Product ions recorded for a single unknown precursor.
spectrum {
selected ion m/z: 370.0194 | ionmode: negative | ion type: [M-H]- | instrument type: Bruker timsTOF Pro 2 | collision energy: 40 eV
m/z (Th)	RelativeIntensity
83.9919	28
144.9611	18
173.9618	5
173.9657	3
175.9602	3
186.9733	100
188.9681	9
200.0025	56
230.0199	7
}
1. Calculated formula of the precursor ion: C15H14Cl2N3O2S-
2. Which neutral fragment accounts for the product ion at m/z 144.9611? C9H11N3O2S
3. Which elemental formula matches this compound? C15H15Cl2N3O2S
4. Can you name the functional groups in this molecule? urea, benzene ring, morpholine, thiazole, aryl chloride
5. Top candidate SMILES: c1csc(CNC(=O)N2CCOC(c3ccc(Cl)c(Cl)c3)C2)n1
6. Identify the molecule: 2-(3,4-dichlorophenyl)-N-[(1,3-thiazol-2-yl)methyl]morpholine-4-carboxamide
